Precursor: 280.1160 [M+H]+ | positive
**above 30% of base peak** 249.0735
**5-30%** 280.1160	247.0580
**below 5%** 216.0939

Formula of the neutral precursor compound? C18H17NS. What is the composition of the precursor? C18H18NS+. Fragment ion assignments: 249.0735 C17H13S+, 247.0580 C17H11S+. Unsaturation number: 11. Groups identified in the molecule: secondary amine, benzene ring. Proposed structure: CNCc1ccccc1Sc1cccc2ccccc12. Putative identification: IFN alpha-IFNAR-IN-1. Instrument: Orbitrap ID-X. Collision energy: NCE 15.
